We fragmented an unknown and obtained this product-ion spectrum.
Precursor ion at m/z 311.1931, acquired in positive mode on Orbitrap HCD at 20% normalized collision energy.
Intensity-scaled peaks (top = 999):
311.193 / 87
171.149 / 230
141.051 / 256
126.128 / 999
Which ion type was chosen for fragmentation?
[M+H]+
Best-fit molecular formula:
C17H24F2N2O
Putative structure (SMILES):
CC(NC(=O)C(N)CC1CCCCC1)c1ccc(F)c(F)c1
